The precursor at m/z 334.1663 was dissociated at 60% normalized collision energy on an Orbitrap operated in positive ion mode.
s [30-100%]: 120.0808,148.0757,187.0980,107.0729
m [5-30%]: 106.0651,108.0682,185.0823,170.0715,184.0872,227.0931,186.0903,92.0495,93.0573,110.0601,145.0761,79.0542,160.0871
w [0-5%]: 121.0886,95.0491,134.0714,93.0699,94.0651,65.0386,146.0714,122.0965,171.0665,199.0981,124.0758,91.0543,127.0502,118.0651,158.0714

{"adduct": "[M+H]+", "formula": "C19H19N5O", "smiles": "n1cc(C)cc(CCC(=O)Nc2ccc(Nc3ncccn3)cc2)c1"}
